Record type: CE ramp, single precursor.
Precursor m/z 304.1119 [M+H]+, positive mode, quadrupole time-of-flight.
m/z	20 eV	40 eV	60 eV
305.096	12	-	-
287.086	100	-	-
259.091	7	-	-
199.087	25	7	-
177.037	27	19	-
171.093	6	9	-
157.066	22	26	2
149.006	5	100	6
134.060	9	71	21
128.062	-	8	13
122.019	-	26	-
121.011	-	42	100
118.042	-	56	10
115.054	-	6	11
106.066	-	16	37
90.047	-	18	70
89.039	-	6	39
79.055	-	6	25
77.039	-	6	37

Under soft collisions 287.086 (C15H15N2O2S+) leads; under hard collisions 121.011 (C7H5S+) leads.
Question: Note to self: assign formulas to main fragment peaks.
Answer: 287.086 C15H15N2O2S+, 177.037 C10H9OS+, 149.006 C8H5OS+, 134.060 C8H8NO+, 122.019 C7H6S+, 121.011 C7H5S+, 106.066 C7H8N+, 90.047 C7H6+
Question: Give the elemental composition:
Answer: C15H17N3O2S
Question: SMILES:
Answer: CC(SCc1cccc(C(N)=O)c1)c1nc(C2CC2)no1
